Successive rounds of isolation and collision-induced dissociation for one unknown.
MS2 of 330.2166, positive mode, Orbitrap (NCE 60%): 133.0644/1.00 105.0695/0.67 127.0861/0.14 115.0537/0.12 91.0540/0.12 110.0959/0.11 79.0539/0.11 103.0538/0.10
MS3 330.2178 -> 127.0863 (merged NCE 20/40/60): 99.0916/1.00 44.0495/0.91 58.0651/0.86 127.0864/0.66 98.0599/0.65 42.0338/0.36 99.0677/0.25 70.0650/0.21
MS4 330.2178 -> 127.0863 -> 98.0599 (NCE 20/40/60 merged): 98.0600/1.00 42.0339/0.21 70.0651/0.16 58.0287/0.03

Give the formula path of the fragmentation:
C19H28N3O2+ -(C13H17NO)-> C6H11N2O+ -(CH3N)-> C5H8NO+
{"adduct": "[M+H]+", "formula": "C19H27N3O2", "smiles": "CCc1ccccc1C(=O)NC1CCN(C2CCN(C)C2=O)CC1"}
